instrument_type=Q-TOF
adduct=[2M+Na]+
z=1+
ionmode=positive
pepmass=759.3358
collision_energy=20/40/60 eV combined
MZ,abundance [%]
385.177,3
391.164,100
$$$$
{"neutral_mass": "368.1736", "formula": "C21H24N2O4", "fragments": "391.164 C21H24N2NaO4+"}
